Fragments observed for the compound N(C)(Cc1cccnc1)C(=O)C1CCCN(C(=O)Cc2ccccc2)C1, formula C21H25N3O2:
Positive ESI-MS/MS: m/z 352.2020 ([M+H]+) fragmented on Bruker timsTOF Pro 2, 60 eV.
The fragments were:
strong (>30%): 84.0808 [C5H10N+] 91.0542 [C7H7+] 92.0497 [C6H6N+] 94.0651 [C6H8N+] 112.0758 [C6H10NO+]
medium (5-30%): 69.0699 [C5H9+] 80.0495 [C5H6N+] 123.0918 [C7H11N2+]
CCS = 173.9
